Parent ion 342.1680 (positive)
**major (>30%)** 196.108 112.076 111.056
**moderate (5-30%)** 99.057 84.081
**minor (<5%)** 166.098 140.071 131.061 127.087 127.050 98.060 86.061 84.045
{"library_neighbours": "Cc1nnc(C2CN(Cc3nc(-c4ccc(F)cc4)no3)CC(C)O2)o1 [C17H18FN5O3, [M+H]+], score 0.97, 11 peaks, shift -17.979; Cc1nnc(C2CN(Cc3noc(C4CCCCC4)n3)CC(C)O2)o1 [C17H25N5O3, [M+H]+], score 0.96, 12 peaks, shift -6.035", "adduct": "[M+H]+", "formula": "C16H19N7O2", "smiles": "C1C(C)OC(c2nnc(C)o2)CN1Cc1nnnn1-c1ccccc1", "instrument": "Bruker timsTOF Pro 2", "collision_energy": "40 eV", "ccs": "179.0"}
